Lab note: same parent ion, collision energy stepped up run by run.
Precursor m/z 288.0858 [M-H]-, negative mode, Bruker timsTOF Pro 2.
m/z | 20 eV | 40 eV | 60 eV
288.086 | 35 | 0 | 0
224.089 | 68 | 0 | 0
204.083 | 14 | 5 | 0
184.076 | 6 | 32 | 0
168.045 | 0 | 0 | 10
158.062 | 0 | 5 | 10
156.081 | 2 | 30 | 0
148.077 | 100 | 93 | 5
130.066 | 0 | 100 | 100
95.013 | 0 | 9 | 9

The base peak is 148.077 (C9H10NO-) when the collision energy is low and 130.066 (C9H8N-) when it is high.
FRAGMENTS: 224.089 C12H12F2NO-, 204.083 C12H11FNO-, 184.076 C12H10NO-, 156.081 C11H10N-, 148.077 C9H10NO-, 130.066 C9H8N-
FORMULA: C13H14F3NO3
NAME: 3-[(2,5-dimethylphenyl)formamido]-4,4,4-trifluorobutanoic acid
SMILES: Cc1ccc(C)c(C(=O)NC(CC(=O)O)C(F)(F)F)c1
